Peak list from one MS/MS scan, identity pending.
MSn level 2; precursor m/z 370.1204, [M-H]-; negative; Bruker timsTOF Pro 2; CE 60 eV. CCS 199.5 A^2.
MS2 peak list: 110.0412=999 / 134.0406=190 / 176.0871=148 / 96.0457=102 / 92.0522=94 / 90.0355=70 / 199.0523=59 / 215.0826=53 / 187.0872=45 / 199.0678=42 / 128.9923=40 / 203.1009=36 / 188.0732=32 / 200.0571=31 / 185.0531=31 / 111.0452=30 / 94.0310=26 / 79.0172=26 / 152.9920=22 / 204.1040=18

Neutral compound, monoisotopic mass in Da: 371.1281. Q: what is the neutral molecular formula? C19H18FN3O4. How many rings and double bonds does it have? 12. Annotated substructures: carboxylic acid; amide; benzene ring; furan; pyrazole; aryl fluoride. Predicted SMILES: CC(C)c1c(C(=O)NCc2ccc(C(=O)O)o2)cnn1-c1ccc(F)cc1.
